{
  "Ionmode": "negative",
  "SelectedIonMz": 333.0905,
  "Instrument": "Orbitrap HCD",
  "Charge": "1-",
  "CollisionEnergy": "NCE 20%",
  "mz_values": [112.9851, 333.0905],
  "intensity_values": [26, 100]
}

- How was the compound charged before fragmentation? [M-H]-
- Molecule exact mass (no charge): 334.0985
- Which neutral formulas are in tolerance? C14H20FO6P (-1.1 ppm), C19H15ClN4 (-2.2 ppm), C16H21ClF2OS (+2.4 ppm), C15H21F2O2PS (+2.9 ppm), C14H12F2N6O2 (-3.6 ppm); 44 CHNOPSFCl formulas within 5 ppm
- Which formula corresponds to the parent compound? C19H15ClN4
- Precursor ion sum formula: C19H14ClN4-
